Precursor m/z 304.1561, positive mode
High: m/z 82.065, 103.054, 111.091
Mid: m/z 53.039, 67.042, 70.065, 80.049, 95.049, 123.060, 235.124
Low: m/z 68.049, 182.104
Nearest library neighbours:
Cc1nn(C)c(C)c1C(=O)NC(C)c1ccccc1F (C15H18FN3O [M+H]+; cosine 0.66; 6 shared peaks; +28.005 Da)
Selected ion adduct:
[M+H]+
Formulas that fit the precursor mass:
C11H23F2NO6 (-1.7 ppm), C15H18FN5O (-2.4 ppm), C12H24F3NO2S (+2.8 ppm), C7H20ClF2N9 (-3.3 ppm), C10H21N7O2S (+3.6 ppm); 11 CHNOPSFCl formulas within 5 ppm
What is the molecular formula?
C15H18FN5O
The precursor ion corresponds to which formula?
C15H19FN5O+
From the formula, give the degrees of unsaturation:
9
What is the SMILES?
CC(NC(=O)C1CCNc2c1nnn2C)c1ccc(F)cc1
Instrument:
Orbitrap ID-X, MSn scans merged into one pseudo-MS2
Collision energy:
NCE 15/20/40/60 merged
